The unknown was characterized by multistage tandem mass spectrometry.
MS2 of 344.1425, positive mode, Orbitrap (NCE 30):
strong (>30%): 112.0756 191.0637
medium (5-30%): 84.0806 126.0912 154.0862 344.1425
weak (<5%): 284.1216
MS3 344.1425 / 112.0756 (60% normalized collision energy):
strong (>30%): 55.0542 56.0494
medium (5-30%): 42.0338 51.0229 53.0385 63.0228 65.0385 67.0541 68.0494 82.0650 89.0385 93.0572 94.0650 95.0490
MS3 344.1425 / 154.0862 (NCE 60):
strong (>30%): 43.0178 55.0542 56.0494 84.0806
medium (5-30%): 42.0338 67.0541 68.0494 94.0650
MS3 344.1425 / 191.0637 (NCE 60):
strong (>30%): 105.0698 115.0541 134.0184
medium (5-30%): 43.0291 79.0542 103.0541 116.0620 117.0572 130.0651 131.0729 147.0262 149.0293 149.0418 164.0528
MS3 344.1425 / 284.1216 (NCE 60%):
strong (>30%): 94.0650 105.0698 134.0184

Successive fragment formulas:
C18H22N3O2S+, minus C12H12N2OS gives C6H10NO+
C18H22N3O2S+, minus C10H10N2S gives C8H12NO2+
C18H22N3O2S+, minus C8H11NO2 gives C10H11N2S+
C18H22N3O2S+, minus C2H4O2 gives C16H18N3S+
Adduct: [M+H]+
Formula: C18H21N3O2S
Smiles: CC(=O)N1CCC(C(=O)Nc2nc(-c3ccccc3C)cs2)CC1
